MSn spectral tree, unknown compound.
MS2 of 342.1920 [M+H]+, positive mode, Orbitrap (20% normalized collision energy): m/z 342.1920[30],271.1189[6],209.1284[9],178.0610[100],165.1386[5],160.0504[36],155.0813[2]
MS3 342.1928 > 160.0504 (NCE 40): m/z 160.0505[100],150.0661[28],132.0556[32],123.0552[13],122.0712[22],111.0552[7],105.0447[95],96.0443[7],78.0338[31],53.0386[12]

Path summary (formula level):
C18H24N5O2+ -(C10H18N2O)-> C8H6N3O+
Candidate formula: C18H23N5O2
Structure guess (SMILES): Cc1ccn2ncc(C(=O)N3CCCC(C(=O)NCC4CC4)C3)c2n1
